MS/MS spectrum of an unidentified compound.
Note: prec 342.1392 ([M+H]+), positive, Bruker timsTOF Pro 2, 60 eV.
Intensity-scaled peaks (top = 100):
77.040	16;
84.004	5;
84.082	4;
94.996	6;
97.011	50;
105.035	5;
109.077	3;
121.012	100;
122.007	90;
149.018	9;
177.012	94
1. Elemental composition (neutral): C17H19N5OS
2. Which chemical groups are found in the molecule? amide; piperidine; thiophene; pyrazole
3. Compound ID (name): 4-(3-methyl-1H-pyrazol-4-yl)-1-[3-(thiophen-2-yl)-1H-pyrazole-5-carbonyl]piperidine
4. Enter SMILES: Cc1n[nH]cc1C1CCN(C(=O)c2cc(-c3cccs3)n[nH]2)CC1
